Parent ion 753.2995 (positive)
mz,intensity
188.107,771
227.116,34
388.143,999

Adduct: [2M+Na]+
Formula: C21H20FN3O2
Smiles: CC(NC(=O)c1cc2cc(F)ccc2[nH]1)c1cccc(N2CCCC2=O)c1
Instrument: Bruker timsTOF Pro 2
Collision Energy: 60 eV
Ccs: 267.5
